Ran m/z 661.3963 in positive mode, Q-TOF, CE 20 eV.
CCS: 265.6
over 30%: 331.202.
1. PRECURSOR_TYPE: [2M+H]+
2. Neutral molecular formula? C19H26N2O3
